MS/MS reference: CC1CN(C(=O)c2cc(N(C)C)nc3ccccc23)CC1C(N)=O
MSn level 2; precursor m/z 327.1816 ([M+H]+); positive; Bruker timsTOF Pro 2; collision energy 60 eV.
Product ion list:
dominant: [172.0995 [C11H12N2+], 171.0925 [C11H11N2+], 157.0764 [C10H9N2+], 130.0655 [C9H8N+], 129.0576 [C9H7N+], 128.0499 [C9H6N+]]
intermediate: [144.0810, 103.0545]
Ion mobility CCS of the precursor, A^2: 179.3
